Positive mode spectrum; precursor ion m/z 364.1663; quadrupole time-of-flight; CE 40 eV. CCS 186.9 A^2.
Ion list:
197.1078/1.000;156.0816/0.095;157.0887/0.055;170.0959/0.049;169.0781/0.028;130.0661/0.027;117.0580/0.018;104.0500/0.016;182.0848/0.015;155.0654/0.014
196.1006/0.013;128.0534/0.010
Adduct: [M+H]+
Candidate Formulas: C21H21N3O3 (+2.0 ppm), C21H21F4N (-5.5 ppm), C21H24ClF2N (+6.9 ppm); 71 CHNOPSFCl formulas within 10 ppm
Formula: C21H21N3O3
Fragments: 197.1078 C13H13N2+
Smiles: NC(=O)COc1ccc(OCc2nn(-c3ccccc3)c3c2CCC3)cc1
